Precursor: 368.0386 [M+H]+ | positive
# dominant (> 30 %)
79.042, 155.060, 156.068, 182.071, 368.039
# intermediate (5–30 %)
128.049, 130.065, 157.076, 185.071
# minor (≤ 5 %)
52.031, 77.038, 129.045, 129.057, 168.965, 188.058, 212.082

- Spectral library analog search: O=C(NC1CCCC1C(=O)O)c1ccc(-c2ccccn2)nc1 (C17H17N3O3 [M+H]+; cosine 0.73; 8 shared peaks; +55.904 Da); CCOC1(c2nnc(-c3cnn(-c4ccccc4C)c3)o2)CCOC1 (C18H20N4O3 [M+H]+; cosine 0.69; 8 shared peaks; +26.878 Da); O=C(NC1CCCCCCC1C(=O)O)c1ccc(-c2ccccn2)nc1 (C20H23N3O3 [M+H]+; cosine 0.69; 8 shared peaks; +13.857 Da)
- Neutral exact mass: 367.0320
- What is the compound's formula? C18H14BrN3O
- Formula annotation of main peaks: 212.082 C12H10N3O+; 185.071 C11H9N2O+; 182.071 C11H8N3+; 168.965 C7H6Br+; 157.076 C10H9N2+; 156.068 C10H8N2+; 155.060 C10H7N2+; 79.042 C5H5N+
- Which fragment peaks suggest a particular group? 77.038 = phenyl
- Groups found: amide; benzene ring; pyridine; aryl bromide
- Write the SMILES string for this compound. N(Cc1ccccc1Br)C(=O)c1ccc(-c2cccnc2)nc1
- Name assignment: N-[(2-BROMOPHENYL)METHYL]-[2,3'-BIPYRIDINE]-5-CARBOXAMIDE
- Instrument: Orbitrap ID-X, MSn scans merged into one pseudo-MS2
- Which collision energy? stepped or merged NCE 20/40/60
